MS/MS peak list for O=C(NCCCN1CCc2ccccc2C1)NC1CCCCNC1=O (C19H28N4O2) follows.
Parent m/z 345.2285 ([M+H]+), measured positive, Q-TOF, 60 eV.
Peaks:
84.081:99 91.055:10 101.072:9 105.070:15 113.071:100 115.055:7 116.062:8 117.070:22 118.065:6 119.086:48 129.103:5 130.066:6 131.073:9 132.081:10 133.089:22 139.087:16 146.097:30 155.082:12 174.128:13 217.134:26
